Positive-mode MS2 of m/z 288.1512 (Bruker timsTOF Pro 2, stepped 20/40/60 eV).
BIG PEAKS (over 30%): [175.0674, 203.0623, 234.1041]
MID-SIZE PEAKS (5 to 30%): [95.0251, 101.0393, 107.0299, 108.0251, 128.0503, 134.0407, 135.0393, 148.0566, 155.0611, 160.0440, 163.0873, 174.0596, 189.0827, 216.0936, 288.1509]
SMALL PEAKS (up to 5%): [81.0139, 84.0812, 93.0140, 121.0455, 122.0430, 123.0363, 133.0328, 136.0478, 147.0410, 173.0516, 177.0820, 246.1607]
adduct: [M+H]+
formula: C16H18FN3O
smiles: Cc1nc2cc(F)cc(C(=O)N(C)CC3CC3)c2nc1C
